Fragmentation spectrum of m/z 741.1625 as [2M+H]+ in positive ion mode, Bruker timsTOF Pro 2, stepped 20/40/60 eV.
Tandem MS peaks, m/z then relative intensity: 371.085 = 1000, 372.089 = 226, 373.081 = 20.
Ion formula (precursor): C28H37N8O8S4+. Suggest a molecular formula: C14H18N4O4S2. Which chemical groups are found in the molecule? sulfonamide, benzene ring, piperidine, imidazole. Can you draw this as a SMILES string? NS(=O)(=O)c1cccc(S(=O)(=O)N2CCC(c3ncc[nH]3)CC2)c1.
